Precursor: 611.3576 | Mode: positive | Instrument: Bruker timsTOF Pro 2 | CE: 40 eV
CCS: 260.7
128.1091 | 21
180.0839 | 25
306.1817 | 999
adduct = [2M+H]+
formula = C16H23N3O3
smiles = CC1OC(C)Cc2c(C(=O)N3CC4(CCCCO4)C3)n[nH]c21
name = rac-2-[(5R,7S)-5,7-dimethyl-1H,4H,5H,7H-pyrano[3,4-c]pyrazole-3-carbonyl]-5-oxa-2-azaspiro[3.5]nonane
